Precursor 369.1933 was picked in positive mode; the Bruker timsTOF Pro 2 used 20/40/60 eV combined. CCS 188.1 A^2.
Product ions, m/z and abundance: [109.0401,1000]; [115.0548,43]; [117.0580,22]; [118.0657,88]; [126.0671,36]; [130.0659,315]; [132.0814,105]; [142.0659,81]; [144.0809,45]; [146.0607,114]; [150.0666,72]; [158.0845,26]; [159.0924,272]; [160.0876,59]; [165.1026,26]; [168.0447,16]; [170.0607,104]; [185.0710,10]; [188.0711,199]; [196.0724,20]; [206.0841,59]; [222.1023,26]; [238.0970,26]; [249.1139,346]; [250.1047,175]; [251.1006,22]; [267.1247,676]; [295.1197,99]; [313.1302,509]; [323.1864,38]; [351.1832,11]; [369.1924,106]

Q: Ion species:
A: [M+H]+
Q: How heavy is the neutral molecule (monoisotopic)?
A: 368.1848
Q: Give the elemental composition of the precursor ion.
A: C20H25N4O3+
Q: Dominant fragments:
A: 313.1302 C16H17N4O3+, 267.1247 C15H15N4O+, 249.1139 C15H13N4+, 188.0711 C11H10NO2+, 159.0924 C10H11N2+, 146.0607 C9H8NO+, 130.0659 C9H8N+, 109.0401 C5H5N2O+
Q: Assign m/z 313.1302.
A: C16H17N4O3+
Q: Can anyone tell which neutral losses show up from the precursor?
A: C4H8 (butene) to 313.1302
Q: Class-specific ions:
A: 159.0924 = tryptophan immonium, 130.0659 = indolylmethyl (quinolinium)
Q: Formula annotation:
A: C20H24N4O3
Q: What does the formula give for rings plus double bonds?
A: 11
Q: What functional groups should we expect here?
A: carboxylic acid; amide; benzene ring; indole; pyrazole
Q: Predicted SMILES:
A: Cc1cc(C(=O)NC(Cc2c[nH]c3ccccc23)C(=O)O)nn1C(C)(C)C
